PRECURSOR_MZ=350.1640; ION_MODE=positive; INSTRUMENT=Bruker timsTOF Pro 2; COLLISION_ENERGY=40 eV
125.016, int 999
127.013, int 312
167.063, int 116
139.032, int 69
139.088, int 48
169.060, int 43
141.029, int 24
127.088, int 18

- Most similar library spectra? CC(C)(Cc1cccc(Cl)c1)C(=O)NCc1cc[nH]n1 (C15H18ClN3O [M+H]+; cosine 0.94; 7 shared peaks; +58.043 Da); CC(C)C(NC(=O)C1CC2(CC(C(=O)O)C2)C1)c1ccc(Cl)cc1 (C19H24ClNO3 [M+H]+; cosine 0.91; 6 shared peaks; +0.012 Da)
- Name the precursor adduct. [M+H]+
- Determine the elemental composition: C18H24ClN3O2
- Parent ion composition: C18H25ClN3O2+
- Proposed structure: CC(C)c1noc(CCNC(=O)C(C)(C)Cc2cccc(Cl)c2)n1
